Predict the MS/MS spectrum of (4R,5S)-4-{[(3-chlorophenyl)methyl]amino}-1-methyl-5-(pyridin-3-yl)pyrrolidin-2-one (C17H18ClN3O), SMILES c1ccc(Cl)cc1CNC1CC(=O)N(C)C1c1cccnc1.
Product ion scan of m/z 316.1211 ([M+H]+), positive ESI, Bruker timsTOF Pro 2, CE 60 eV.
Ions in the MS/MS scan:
{"peakList": [[65.039,38],[80.050,188,"C5H6N+"],[89.039,162,"C7H5+"],[92.050,225,"C6H6N+"],[94.065,361,"C6H8N+"],[99.000,77],[107.060,25,"C6H7N2+"],[108.068,33,"C6H8N2+"],[118.064,20,"C8H8N+"],[121.076,31,"C7H9N2+"],[123.091,21,"C7H11N2+"],[125.015,999,"C7H6Cl+"]]}
